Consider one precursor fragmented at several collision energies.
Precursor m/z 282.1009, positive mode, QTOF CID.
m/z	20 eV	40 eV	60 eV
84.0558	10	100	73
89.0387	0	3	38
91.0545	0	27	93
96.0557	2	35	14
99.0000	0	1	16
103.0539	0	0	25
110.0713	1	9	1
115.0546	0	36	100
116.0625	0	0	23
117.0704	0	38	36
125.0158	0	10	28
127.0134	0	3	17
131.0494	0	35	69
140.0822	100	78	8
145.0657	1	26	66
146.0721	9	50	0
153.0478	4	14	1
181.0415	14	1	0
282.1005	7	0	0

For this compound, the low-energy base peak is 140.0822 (C6H10N3O+) and the high-energy base peak is 115.0546 (C9H7+).
{"adduct": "[M+H]+", "fragments": "181.0415 C10H10ClO+, 153.0478 C9H10Cl+, 145.0657 C10H9O+, 140.0822 C6H10N3O+, 131.0494 C9H7O+, 125.0158 C7H6Cl+, 117.0704 C9H9+, 116.0625 C9H8+", "formula": "C13H16ClN3O2", "name": "1-(2-chloro-5-methylphenoxy)-3-(4-methyl-1H-1,2,3-triazol-1-yl)propan-2-ol", "smiles": "Cc1cn(CC(O)COc2cc(C)ccc2Cl)nn1"}
